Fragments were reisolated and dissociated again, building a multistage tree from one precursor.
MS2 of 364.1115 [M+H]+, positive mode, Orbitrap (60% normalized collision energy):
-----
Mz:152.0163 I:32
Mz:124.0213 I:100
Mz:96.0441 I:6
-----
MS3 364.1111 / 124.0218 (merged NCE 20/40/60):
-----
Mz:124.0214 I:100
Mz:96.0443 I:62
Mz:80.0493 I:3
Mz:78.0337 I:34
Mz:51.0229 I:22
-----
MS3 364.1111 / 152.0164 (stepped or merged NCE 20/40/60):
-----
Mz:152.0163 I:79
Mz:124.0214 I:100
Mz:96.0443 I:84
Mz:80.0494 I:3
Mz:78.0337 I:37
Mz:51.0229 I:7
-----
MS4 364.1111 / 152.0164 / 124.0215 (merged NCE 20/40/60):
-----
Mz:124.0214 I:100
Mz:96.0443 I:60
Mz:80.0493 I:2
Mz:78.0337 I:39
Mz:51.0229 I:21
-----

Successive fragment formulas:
C20H18N3O2S+, minus C14H12N2O2 gives C6H6NS+
C20H18N3O2S+, minus C13H12N2O gives C7H6NOS+, minus CO gives C6H6NS+
{"formula": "C20H17N3O2S", "smiles": "c1cccnc1SCC(=O)NN=Cc1cccc(Oc2ccccc2)c1"}
